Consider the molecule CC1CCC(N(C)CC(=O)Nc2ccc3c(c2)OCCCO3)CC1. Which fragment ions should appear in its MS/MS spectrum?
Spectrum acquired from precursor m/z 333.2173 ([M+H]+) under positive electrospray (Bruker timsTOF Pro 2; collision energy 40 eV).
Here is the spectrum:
- Tall, above 30% of base peak: 166.087 [C9H12NO2+] / 140.144 [C9H18N+]
- Medium, 5-30%: 97.102 [C7H13+]
- Short, below 5%: 108.045 [C6H6NO+] / 178.087 [C10H12NO2+] / 237.123 [C12H17N2O3+]
